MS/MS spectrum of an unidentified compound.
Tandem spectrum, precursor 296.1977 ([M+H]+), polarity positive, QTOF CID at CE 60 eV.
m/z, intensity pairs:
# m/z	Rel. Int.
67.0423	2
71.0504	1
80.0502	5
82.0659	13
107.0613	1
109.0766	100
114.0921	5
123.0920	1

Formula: C15H25N3O3
Smiles: COCC1CC(OC)CN1C(=O)CCc1cnn(C)c1C
